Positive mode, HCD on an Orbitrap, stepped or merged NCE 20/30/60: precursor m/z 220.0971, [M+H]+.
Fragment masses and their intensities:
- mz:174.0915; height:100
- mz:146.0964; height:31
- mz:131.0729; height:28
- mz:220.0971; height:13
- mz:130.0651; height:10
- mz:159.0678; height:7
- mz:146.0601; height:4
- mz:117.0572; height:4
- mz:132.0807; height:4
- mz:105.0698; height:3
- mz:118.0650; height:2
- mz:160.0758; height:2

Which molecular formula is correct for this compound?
C12H13NO3
Give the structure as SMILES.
CN1C(=O)CC(C)(C(=O)O)c2ccccc21
